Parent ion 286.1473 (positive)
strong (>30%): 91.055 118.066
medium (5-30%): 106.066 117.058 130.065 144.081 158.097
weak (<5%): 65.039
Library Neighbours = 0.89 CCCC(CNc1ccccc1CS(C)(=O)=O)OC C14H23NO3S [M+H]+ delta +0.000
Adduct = [M+H]+
Formula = C14H23NO3S
Groups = sulfone, methoxy, aniline nitrogen, benzene ring
Smiles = CCC(C)(CNc1ccccc1CS(C)(=O)=O)OC
Instrument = Bruker timsTOF Pro 2
Collision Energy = 60 eV
Ccs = 164.4
